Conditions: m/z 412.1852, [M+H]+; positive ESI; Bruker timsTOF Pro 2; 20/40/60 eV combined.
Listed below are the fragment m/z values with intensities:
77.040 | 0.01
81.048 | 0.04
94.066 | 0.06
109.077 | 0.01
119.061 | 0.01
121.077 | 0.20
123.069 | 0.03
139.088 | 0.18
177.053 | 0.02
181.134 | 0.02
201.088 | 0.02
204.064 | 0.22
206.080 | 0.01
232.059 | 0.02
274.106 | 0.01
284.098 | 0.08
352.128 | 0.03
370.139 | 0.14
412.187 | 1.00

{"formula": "C20H24F3N3O3", "smiles": "Cc1cc(NC(=O)C2CCOC2c2cnn(C(C)C)c2)ccc1OCC(F)(F)F"}
